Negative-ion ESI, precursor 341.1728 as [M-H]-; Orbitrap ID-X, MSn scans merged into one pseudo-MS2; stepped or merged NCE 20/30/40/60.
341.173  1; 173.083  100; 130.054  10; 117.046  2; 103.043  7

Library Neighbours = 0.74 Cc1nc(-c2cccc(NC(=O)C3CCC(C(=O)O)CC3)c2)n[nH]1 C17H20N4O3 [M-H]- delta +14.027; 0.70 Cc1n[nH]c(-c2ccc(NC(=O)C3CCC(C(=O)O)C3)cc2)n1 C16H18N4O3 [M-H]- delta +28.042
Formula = C17H22N6O2
Precursor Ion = C17H21N6O2-
Fragments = 173.083 C9H9N4-, 103.043 C7H5N-
Groups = lactam; urea; benzene ring
Smiles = Cc1nc(-c2cccc(NC(=O)NC(C)CN3CCCC3=O)c2)n[nH]1
